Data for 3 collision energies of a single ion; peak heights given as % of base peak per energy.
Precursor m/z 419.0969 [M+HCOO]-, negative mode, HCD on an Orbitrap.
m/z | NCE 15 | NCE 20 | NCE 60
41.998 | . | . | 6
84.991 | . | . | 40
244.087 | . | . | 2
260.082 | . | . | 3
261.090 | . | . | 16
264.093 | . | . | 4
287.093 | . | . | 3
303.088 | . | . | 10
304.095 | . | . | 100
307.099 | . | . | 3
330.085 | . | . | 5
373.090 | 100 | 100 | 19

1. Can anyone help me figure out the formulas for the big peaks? 84.991 CF3O-
2. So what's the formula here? C18H13F3N4O2
3. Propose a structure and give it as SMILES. NC(=O)c1cccc(-c2cc(Nc3ccc(OC(F)(F)F)cc3)ncn2)c1
4. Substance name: GNF-2
